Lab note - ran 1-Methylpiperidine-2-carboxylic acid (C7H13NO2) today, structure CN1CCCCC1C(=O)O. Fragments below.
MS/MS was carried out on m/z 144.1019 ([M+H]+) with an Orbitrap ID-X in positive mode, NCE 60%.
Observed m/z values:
HIGH (30-100%): m/z 98.096; 70.065
MID (5-30%): m/z 42.034
LOW (0-5%): m/z 96.080; 83.073; 68.049; 55.054; 44.049
